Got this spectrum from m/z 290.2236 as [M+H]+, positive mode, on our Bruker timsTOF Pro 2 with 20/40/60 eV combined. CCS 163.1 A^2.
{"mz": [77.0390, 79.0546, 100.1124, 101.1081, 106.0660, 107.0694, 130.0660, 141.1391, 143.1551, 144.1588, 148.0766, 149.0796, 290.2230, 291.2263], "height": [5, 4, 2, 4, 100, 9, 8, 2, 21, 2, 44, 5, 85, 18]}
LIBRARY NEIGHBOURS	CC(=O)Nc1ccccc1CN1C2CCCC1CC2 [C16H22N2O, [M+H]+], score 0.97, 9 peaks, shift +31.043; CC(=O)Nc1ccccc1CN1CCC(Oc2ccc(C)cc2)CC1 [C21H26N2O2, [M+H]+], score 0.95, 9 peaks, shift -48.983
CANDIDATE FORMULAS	C14H28FN3O2 (-0.8 ppm), C17H27N3O (+3.2 ppm), C16H32ClNO (-3.2 ppm), C10H24FN9 (+8.5 ppm), C14H31N3OS (-8.5 ppm); 6 CHNOPSFCl formulas within 10 ppm
FORMULA	C17H27N3O
FRAGMENTS	148.0766 C9H10NO+; 143.1551 C8H19N2+; 130.0660 C9H8N+; 106.0660 C7H8N+; 101.1081 C5H13N2+; 79.0546 C6H7+; 77.0390 C6H5+
RDBE	6
SMILES	CC(=O)Nc1ccccc1CN1CCCN(C(C)C)CC1
NAME	N-(2-{[4-(propan-2-yl)-1,4-diazepan-1-yl]methyl}phenyl)acetamide
